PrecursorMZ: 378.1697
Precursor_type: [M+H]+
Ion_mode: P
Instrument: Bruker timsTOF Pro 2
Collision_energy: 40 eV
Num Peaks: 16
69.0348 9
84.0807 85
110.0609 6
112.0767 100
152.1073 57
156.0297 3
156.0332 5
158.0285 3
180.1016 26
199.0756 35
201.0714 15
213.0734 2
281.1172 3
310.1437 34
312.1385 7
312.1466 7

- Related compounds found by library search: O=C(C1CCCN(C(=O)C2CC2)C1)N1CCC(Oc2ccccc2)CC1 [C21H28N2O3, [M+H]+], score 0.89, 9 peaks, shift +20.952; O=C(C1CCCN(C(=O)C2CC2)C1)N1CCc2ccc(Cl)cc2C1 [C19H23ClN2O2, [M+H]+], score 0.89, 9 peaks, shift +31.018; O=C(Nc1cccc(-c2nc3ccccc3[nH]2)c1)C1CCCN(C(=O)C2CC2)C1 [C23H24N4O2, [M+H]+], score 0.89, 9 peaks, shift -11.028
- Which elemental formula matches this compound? C18H24ClN5O2
- Precursor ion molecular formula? C18H25ClN5O2+
- Structure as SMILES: O=C(C1CCCN(C(=O)C2CC2)C1)N1CCN(c2ncncc2Cl)CC1
